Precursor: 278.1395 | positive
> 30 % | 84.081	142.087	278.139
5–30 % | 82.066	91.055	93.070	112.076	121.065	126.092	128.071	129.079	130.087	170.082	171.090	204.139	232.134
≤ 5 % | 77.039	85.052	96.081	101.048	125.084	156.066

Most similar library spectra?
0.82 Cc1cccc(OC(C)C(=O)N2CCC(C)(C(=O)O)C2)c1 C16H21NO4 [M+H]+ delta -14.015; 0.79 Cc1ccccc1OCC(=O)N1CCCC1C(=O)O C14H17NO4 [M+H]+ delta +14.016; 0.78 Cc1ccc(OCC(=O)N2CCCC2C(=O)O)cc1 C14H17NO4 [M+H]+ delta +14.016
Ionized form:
[M+H]+
Molecule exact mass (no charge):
277.1314
Candidate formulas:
C8H19N7O2S (+0.5 ppm), C8H16F5N5 (-1.3 ppm), C16H15N5 (-1.9 ppm), C15H19NO4 (+2.9 ppm), C8H16FN7O3 (+8.5 ppm); 16 CHNOPSFCl formulas within 10 ppm
Molecular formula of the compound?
C15H19NO4
Can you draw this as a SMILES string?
Cc1ccc(OCC(=O)N2CCC(C)(C(=O)O)C2)cc1
Annotated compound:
3-methyl-1-[2-(4-methylphenoxy)acetyl]pyrrolidine-3-carboxylic acid
MS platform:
Bruker timsTOF Pro 2
CE:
20/40/60 eV combined
Collision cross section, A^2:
167.8
